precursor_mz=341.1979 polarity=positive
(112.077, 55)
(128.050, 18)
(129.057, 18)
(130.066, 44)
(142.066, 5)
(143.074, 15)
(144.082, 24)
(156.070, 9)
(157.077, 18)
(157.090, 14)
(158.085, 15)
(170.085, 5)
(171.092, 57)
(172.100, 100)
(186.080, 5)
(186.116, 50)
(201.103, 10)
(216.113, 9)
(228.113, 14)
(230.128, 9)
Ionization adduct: [M+H]+
Formula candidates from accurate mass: C10H26FN8O2P (+1.7 ppm), C19H24N4O2 (+2.1 ppm), C16H34ClO3P (-8.2 ppm), C17H34Cl2O2 (-8.7 ppm); 39 CHNOPSFCl formulas within 10 ppm
Formula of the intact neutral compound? C19H24N4O2
RDB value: 10
Proposed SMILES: CN(C)c1cc(C(=O)N2CC3OCCN(C)C3C2)c2ccccc2n1
Identity: N,N-dimethyl-4-{4-methyl-octahydropyrrolo[3,4-b][1,4]oxazine-6-carbonyl}quinolin-2-amine
Instrument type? Bruker timsTOF Pro 2
Collision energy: 60 eV
CCS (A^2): 185.5
